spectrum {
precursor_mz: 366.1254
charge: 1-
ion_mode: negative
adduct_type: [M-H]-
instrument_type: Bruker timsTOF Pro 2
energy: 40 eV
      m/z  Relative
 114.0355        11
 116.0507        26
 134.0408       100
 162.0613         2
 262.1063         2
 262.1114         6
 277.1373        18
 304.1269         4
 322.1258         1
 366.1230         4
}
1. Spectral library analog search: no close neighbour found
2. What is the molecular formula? C20H18FN3O3
3. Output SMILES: CC(NC(=O)c1cc2cc(F)ccc2[nH]1)c1cccc(N2CCOC2=O)c1
4. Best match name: 5-fluoro-N-{1-[3-(2-oxo-1,3-oxazolidin-3-yl)phenyl]ethyl}-1H-indole-2-carboxamide
